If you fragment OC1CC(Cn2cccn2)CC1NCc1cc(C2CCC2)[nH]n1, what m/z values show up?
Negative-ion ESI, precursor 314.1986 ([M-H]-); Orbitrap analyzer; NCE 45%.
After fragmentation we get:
# >30%
67.0296 [C3H3N2-] 93.0453 [C5H5N2-] 107.0610 [C6H7N2-] 286.1669 [C15H20N5O-]
# 5-30%
106.0530 [C6H6N2-] 121.0766 [C7H9N2-] 122.0718 [C6H8N3-] 150.1030 [C8H12N3-] 166.1233 268.1563 [C15H18N5-] 314.1993
# <5%
65.0141 [C3HN2-] 135.0922 [C8H11N2-] 200.1188 [C12H14N3-] 266.1411 [C15H16N5-]
